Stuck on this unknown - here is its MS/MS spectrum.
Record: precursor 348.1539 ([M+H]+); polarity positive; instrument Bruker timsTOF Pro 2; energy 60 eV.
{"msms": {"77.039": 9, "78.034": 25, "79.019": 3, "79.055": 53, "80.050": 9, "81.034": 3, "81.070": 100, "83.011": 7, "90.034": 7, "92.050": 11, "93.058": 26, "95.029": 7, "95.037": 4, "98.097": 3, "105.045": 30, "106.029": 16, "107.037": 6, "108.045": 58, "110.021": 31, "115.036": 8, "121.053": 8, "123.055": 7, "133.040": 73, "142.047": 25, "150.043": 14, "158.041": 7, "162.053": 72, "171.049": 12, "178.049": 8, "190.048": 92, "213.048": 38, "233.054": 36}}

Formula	C15H20F3N3O3
Smiles	O=C(NCc1ccc(OCC(F)(F)F)nc1)NC1CCC(CO)C1
